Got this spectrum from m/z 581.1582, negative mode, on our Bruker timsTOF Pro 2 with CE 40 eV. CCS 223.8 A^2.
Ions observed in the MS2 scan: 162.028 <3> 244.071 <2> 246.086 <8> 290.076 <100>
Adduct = [2M-H]-
Formula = C11H12F3N3O3
Groups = carboxylic acid; alcohol; piperidine; trifluoromethyl
Smiles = O=C(O)C1(O)CCCN(c2ccc(C(F)(F)F)nn2)C1
